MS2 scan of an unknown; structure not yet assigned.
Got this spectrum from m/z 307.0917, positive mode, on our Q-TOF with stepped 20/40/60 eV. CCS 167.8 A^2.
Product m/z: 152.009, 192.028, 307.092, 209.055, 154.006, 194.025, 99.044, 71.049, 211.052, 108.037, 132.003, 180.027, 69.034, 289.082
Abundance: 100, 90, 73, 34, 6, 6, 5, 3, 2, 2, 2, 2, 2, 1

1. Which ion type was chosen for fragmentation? [M+H]+
2. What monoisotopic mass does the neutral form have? 306.0838
3. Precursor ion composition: C15H16FN2O2S+
4. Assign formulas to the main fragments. 209.055 C10H10FN2S+, 192.028 C10H7FNS+, 99.044 C5H7O2+
5. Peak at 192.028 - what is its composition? C10H7FNS+
6. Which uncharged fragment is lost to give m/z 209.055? C5H6O2
7. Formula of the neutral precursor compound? C15H15FN2O2S
8. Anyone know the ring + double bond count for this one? 9
9. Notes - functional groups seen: amide; benzene ring; thiazole; aryl fluoride
10. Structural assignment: c1(CNC(=O)C2CCOC2)nc(-c2ccccc2F)cs1
